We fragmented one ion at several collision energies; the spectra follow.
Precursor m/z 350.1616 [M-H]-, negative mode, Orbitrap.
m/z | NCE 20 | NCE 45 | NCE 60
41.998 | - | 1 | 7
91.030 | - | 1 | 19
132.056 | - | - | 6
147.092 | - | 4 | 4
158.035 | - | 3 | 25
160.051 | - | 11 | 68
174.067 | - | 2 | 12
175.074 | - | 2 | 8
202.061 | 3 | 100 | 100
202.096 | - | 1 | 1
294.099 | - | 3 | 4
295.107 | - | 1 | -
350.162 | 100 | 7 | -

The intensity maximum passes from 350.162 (C19H20N5O2-) at low energy to 202.061 (C10H8N3O2-) at high energy.
Chemical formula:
C19H21N5O2
Propose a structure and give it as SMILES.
Cc1ccc(-c2[nH]nc(NC(=O)c3ccc(NCC4CC4)nc3)c2C)o1
Name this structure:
6-[(cyclopropylmethyl)amino]-N-[4-methyl-3-(5-methylfuran-2-yl)-1H-pyrazol-5-yl]pyridine-3-carboxamide
